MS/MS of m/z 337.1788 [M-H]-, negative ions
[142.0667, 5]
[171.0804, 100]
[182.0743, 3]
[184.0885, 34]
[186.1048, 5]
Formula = C18H22N6O
Fragments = 186.1048 C11H12N3-, 184.0885 C11H10N3-, 142.0667 C10H8N-
Smiles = Cc1ccccc1-c1cc(NC(=O)NCCCn2ccnc2)n(C)n1
Instrument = Bruker timsTOF Pro 2
Collision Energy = 60 eV
Ccs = 193.7
